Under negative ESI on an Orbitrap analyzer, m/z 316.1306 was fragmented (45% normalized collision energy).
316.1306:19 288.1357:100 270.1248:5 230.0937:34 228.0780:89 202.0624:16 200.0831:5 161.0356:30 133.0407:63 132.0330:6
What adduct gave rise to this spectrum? [M-H]-
Top-ranked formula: C16H19N3O4
Fragment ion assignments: 288.1357 C15H18N3O3-, 230.0937 C12H12N3O2-, 228.0780 C12H10N3O2-, 161.0356 C8H5N2O2-, 133.0407 C7H5N2O-
Which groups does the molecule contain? amide, alcohol, benzene ring, pyrrolidine
2D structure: CC(C)(O)C1CCCN1C(=O)c1ccc2[nH]c(=O)c(=O)[nH]c2c1
